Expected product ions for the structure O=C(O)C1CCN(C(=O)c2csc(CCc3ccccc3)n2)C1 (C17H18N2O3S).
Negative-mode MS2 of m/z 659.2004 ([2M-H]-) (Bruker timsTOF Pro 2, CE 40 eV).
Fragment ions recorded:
(329.0968 100) (C17H17N2O3S-), (285.1066 13) (C16H17N2OS-), (188.0540 10) (C11H10NS-)
